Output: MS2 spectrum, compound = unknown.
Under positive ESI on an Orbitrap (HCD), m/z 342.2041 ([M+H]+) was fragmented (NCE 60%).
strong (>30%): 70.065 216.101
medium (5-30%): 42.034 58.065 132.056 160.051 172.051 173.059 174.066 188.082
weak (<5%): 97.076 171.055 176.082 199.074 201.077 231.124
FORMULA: C17H23N7O
SMILES: N1(c2cccc3[nH]c(=O)[nH]c23)CCN(Cc2nc(C(C)C)n[nH]2)CC1
